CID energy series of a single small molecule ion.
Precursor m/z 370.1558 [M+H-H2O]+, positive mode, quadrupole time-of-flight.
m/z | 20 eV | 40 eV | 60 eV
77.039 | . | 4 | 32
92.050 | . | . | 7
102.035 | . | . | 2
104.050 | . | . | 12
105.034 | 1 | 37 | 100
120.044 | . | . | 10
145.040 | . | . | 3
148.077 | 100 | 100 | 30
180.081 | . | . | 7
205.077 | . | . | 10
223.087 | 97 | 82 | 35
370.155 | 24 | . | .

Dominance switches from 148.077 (C9H10NO+) to 105.034 (C7H5O+) across the collision energy range.
Question: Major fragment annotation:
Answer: 223.087 C14H11N2O+, 205.077 C14H9N2+, 148.077 C9H10NO+, 105.034 C7H5O+, 104.050 C7H6N+, 77.039 C6H5+
Question: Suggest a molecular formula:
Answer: C23H21N3O3
Question: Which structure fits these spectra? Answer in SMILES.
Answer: O=C(NCCNC(=O)c1ccccc1NC(=O)c1ccccc1)c1ccccc1
Question: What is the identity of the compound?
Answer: N-(2-{[2-(phenylformamido)ethyl]carbamoyl}phenyl)benzamide
